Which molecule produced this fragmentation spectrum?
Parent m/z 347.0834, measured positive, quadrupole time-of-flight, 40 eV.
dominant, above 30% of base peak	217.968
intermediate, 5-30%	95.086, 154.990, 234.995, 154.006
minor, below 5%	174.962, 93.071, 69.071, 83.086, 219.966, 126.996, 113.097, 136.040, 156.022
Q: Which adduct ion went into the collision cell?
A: [M+H]+
Q: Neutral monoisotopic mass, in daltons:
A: 346.0754
Q: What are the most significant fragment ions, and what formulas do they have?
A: 234.995 C7H8ClN2O3S+; 217.968 C7H5ClNO3S+; 95.086 C7H11+
Q: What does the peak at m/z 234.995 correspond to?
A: C7H8ClN2O3S+
Q: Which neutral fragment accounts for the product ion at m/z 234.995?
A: C7H12O
Q: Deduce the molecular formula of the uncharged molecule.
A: C14H19ClN2O4S
Q: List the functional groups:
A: amide; sulfonamide; benzene ring; aryl chloride
Q: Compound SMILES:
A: C1COC(C)(C)CC1NC(=O)c1ccc(S(N)(=O)=O)c(Cl)c1
